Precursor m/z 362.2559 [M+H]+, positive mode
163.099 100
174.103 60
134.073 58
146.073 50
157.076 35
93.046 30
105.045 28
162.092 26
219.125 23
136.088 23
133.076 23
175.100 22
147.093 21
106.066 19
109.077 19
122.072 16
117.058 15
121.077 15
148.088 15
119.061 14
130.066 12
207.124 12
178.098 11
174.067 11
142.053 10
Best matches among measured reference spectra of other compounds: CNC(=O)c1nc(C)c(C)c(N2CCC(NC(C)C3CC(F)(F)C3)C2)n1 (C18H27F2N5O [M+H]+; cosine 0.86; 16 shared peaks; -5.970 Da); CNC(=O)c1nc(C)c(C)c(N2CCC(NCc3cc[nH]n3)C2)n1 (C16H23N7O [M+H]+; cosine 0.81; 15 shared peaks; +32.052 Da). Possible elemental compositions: C19H31N5O2 (+2.3 ppm), C18H36ClN3O2 (-2.7 ppm), C19H39NOS2 (+3.6 ppm), C17H30F3N5 (+9.1 ppm); 14 CHNOPSFCl formulas within 10 ppm. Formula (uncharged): C19H31N5O2. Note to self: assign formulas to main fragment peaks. 174.103 C10H12N3+, 163.099 C8H11N4+, 157.076 C10H9N2+, 146.073 C8H8N3+, 134.073 C7H8N3+. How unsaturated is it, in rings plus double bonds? 7. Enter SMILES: C1(CNC2CCN(c3nc(C(=O)N(C)C)nc(C)c3C)C2)CC(OC)C1. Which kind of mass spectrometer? Bruker timsTOF Pro 2. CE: 60 eV. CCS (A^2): 185.4.
